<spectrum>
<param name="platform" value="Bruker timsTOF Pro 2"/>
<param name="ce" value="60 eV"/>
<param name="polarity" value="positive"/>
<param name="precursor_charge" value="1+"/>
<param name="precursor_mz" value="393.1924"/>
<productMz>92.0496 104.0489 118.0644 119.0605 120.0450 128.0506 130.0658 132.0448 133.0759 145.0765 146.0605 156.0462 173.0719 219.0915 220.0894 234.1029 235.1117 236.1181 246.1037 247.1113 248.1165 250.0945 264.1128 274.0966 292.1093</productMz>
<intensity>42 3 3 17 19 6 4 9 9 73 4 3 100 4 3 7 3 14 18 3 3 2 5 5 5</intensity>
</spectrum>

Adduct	[M+H]+
Formula	C22H24N4O3
Smiles	n12cccc(C)c1nc(CNc1ccccc1C(=O)NCC1CCCO1)cc2=O
